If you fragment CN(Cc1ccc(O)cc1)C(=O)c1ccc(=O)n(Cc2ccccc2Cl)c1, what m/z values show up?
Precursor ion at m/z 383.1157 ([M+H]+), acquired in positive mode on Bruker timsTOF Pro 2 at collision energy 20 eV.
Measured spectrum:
+, 0-5% | 165.067 [C8H9N2O2+] / 107.050 [C7H7O+]
++, 5-30% | 277.075 [C14H14ClN2O2+] / 153.066 [C7H9N2O2+] / 122.025 [C6H4NO2+]
+++, 30-100% | 383.117 [C21H20ClN2O3+] / 231.058 / 125.016 [C7H6Cl+]
CCS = 186.8
